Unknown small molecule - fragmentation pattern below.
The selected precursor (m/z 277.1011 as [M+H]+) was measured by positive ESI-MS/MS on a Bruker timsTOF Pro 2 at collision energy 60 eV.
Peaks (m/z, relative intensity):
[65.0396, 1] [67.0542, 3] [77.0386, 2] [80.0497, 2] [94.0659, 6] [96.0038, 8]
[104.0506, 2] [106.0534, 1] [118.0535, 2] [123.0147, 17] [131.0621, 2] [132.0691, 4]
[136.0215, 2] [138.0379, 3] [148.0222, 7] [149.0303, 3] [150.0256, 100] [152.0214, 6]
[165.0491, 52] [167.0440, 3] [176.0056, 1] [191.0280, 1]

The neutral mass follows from [M+H]+ as 277.1011 - 1.0073 = 276.0938 Da.
The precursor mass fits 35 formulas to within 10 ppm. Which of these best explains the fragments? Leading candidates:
C11H17FN2O3S -2.1 ppm, 91%
C14H16N2O2S +2.1 ppm, 93%
C9H17ClN6S +5.2 ppm, 90%
C7H13FN8OS +7.7 ppm, 96%
Parsimony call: C14H16N2O2S (+2.1 ppm, RDBE 8) beats C7H13FN8OS, which covers the fragments equally but needs more heteroatom kinds.
Peak-by-peak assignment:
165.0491 C8H9N2S+, loss of C6H8O2
150.0256 C7H6N2S+, loss of C7H11O2
148.0222 C8H6NS+, loss of C6H11NO2
Result: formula C14H16N2O2S, SMILES n1(C)c(=NC(=O)C2CCOCC2)sc2ccccc21
